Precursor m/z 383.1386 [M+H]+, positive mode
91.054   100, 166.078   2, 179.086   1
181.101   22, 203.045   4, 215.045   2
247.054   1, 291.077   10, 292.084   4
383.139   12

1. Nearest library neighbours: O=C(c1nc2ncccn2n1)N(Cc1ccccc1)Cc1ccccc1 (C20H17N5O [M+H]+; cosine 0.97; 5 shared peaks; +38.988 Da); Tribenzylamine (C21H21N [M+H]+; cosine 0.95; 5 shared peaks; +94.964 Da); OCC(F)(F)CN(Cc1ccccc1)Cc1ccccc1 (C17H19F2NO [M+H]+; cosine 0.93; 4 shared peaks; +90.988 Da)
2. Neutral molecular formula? C24H18N2O3
3. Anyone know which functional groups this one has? nitrile; benzene ring; pyridine
4. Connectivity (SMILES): N#Cc1c[nH]c2cc(OCc3ccccc3)c(OCc3ccccc3)cc2c1=O
5. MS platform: Orbitrap ID-X
6. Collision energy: NCE 30
